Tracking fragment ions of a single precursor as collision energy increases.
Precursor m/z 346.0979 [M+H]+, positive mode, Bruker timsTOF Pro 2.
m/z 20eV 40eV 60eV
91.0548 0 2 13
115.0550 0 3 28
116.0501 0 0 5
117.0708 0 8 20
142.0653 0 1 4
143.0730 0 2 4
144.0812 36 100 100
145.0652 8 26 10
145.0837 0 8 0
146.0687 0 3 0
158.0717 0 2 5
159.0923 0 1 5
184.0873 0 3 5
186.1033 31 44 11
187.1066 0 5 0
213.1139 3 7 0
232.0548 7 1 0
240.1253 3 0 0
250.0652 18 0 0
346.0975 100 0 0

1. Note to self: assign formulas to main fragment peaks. 250.0652 C11H12N3O2S+; 186.1033 C11H12N3+; 117.0708 C9H9+; 115.0550 C9H7+; 91.0548 C7H7+
2. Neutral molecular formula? C15H15N5O3S
3. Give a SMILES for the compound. Cc1nc(CS(=O)(=O)c2nc(-c3ccc4c(c3)CCC4)n[nH]2)no1
